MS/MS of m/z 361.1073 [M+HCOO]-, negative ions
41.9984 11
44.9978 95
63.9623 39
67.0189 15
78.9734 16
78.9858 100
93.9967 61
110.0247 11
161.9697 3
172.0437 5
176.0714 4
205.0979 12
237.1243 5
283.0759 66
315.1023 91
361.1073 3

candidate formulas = C13H20N2O5S (-0.6 ppm), C8H21ClN6O3S (+2.1 ppm), C13H17F5O3 (-2.2 ppm), C10H21FN2O6S (-4.2 ppm); 29 CHNOPSFCl formulas within 5 ppm
formula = C13H20N2O5S
neutral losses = CH2O2 (formic acid from the adduct) to 315.1023
smiles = COC1(CNC(=O)c2ccoc2)CCN(S(C)(=O)=O)CC1
instrument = Orbitrap ID-X, MSn scans merged into one pseudo-MS2
collision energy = merged NCE 15/20/40/60
